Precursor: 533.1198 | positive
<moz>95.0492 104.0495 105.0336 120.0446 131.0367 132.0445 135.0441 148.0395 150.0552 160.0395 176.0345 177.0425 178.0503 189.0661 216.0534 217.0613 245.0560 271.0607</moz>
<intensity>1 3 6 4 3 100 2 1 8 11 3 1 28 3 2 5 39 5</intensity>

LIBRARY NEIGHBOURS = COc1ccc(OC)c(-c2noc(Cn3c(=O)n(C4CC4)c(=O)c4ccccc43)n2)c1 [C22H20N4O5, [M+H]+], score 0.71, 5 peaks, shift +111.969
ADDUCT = [M+H]+
CANDIDATE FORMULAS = C28H24N2O5S2 (-0.3 ppm), C21H29F4O5PS2 (-0.9 ppm), C27H20N2O10 (+1.4 ppm), C19H31Cl2FN4O4S2 (-4.2 ppm); 325 CHNOPSFCl formulas within 5 ppm
FORMULA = C27H20N2O10
PRECURSOR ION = C27H21N2O10+
FRAGMENTS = 245.0560 C12H9N2O4+; 178.0503 C9H8NO3+; 132.0445 C8H6NO+
DIAGNOSTIC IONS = 105.0336 = benzoyl
CLASS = Benzene and substituted derivatives / Diphenylethers
SMILES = COc1ccc(C(=O)OC2C=COC=C3C=C4C(=O)N(C)C(=O)C(=O)N4C32)cc1Oc1cc(C=O)ccc1O
NAME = Dethiosecoemestrin
REPORTED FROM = Aspergillus striatus, Aspergillus foveolatus
INSTRUMENT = Orbitrap ID-X
COLLISION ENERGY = 60% (normalized)
